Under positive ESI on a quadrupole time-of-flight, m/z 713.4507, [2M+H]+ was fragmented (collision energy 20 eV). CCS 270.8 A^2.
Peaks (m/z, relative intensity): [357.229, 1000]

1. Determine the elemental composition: C20H28N4O2
2. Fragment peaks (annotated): 357.229 C20H29N4O2+
